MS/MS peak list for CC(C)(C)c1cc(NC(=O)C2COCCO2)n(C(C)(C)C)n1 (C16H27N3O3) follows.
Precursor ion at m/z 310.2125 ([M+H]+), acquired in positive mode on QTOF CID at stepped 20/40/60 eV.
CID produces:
84.056:7 87.044:12[C4H7O2+] 140.119:35[C7H14N3+] 150.103:14[C8H12N3+] 166.098:5[C8H12N3O+] 254.151:100[C12H20N3O3+] 310.213:3[C16H28N3O3+]
Collision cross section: 179.7
